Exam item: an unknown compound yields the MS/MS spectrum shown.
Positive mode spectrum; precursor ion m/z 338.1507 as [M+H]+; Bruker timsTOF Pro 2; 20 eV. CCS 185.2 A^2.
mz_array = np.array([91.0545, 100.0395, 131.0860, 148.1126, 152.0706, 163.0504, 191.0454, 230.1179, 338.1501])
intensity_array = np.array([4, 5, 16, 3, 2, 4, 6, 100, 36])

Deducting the [M+H]+ adduct from the precursor gives 338.1507 - 1.0073 = 337.1434 Da.
Mass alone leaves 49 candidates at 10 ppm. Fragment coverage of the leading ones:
C16H20FN3O4 -1.1 ppm, 100%
C19H19N3O3 +2.3 ppm, 100%
C9H20FN9O2S -3.1 ppm, 97%
C13H20N7O2P +5.4 ppm, 100%
C16H23N3O3S -7.7 ppm, 100%
Tie-break: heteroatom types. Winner C19H19N3O3 (+2.3 ppm, RDBE 12); runner-up C16H20FN3O4 needs more element kinds.
Fragment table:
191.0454 C9H7N2O3+, loss of C10H13N
163.0504 C8H7N2O2+, loss of C11H13NO
148.1126 C10H14N+, loss of C9H6N2O3
131.0860 C10H11+, loss of C9H9N3O3
91.0545 C7H7+, loss of C12H13N3O3; benzyl/tropylium
Matched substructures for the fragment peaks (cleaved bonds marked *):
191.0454 *C(=O)CCc1nc(-c2ccoc2)no1
163.0504 *CCc1nc(-c2ccoc2)no1
148.1126 *N1CCC(c2ccccc2)C1
131.0860 *CCC(C*)c1ccccc1
Note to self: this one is c1cc(-c2noc(CCC(=O)N3CCC(c4ccccc4)C3)n2)co1, C19H19N3O3.
